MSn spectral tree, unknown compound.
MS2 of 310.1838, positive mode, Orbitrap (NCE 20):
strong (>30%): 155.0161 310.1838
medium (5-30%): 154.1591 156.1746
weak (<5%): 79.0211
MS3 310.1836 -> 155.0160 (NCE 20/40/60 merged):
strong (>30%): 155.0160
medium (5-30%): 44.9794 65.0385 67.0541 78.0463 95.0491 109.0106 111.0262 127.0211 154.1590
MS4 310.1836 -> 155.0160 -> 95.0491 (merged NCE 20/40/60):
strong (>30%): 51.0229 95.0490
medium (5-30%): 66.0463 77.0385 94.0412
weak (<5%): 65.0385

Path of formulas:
C17H28NO2S+ -(C10H21N)-> C7H7O2S+ -(COS)-> C6H7O+
Question: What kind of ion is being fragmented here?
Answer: [M+H]+
Question: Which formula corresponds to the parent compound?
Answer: C17H27NO2S
Question: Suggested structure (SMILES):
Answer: Cc1sc(C(=O)O)cc1CN1CCCC(C(C)(C)C)CC1
